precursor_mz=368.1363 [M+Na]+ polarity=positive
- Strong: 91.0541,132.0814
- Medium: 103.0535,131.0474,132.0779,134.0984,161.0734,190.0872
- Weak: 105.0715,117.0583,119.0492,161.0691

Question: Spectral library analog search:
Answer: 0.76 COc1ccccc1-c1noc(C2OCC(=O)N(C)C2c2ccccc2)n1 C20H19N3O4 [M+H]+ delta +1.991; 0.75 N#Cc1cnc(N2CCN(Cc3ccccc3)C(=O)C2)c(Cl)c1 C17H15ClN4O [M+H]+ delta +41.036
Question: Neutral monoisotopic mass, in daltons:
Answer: 345.1477
Question: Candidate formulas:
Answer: C21H19N3O2 (-1.9 ppm), C13H24ClN7S (-9.2 ppm), C15H27ClF3NS (-9.9 ppm); 57 CHNOPSFCl formulas within 10 ppm
Question: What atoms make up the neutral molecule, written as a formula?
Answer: C21H19N3O2
Question: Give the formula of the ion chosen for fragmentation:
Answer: C21H19N3NaO2+
Question: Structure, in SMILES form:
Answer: Cc1ccc(-c2nc(CCNC(=O)c3cc(C#N)ccc3C)co2)cc1
Question: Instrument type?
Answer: Bruker timsTOF Pro 2
Question: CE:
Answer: 40 eV
Question: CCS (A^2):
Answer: 261.2
